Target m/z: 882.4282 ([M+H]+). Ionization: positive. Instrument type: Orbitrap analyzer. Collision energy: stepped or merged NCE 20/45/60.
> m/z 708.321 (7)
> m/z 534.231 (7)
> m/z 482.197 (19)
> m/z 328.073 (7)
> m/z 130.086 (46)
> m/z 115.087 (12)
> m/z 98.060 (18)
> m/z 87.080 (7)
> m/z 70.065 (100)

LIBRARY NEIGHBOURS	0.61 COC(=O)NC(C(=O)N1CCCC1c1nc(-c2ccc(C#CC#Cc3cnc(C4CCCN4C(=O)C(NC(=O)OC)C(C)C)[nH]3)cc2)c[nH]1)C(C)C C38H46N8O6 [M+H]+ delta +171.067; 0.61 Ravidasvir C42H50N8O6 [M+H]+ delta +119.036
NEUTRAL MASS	881.4224
FORMULA	C49H55N9O7
FRAGMENTS	130.086 C6H12NO2+; 70.065 C4H8N+
CLASS	Organic acids and derivatives > Carboxylic acids and derivatives > Amino acids, peptides, and analogues
GROUPS	amide, methoxy, carbamate, benzene ring, indole, pyrrolidine, imidazole
SMILES	COC(=O)NC(C(=O)N1CCCC1c1ncc(-c2ccc3c(c2)OC(c2ccccc2)n2c-3cc3cc(-c4cnc(C5CCCN5C(=O)C(NC(=O)OC)C(C)C)[nH]4)ccc32)[nH]1)C(C)C
NAME	Elbasvir
